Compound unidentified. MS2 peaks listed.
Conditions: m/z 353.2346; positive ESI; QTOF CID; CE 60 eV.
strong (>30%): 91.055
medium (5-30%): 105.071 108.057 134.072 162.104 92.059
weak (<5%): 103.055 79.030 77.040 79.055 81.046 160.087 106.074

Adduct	[M+H]+
Formula	C21H28N4O
Smiles	CC(C)C(Cc1ccccc1)C(=O)NC1CCN(c2ncccn2)CC1
Name	2-benzyl-3-methyl-N-[1-(pyrimidin-2-yl)piperidin-4-yl]butanamide
